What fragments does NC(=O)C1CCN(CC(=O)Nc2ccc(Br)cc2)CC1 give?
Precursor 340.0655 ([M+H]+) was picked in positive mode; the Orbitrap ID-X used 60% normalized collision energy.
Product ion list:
|| MZ || abundance || Ion ||
|| 42.0337 || 0.04 || C2H4N+ ||
|| 55.0541 || 0.04 || C4H7+ ||
|| 67.0540 || 0.06 || C5H7+ ||
|| 69.0697 || 0.07 || C5H9+ ||
|| 84.0806 || 0.08 || C5H10N+ ||
|| 93.0571 || 0.09 || C6H7N+ ||
|| 94.0649 || 0.07 || C6H8N+ ||
|| 95.0490 || 0.04 || C6H7O+ ||
|| 95.0728 || 0.14 || C6H9N+ ||
|| 96.0806 || 0.85 || C6H10N+ ||
|| 98.0598 || 0.39 || C5H8NO+ ||
|| 106.0650 || 0.10 || C7H8N+ ||
|| 112.0756 || 0.24 || C6H10NO+ ||
|| 124.0756 || 0.57 || C7H10NO+ ||
|| 141.1022 || 1.00 || C7H13N2O+ ||
|| 183.9760 || 0.14 || C7H7BrN+ ||
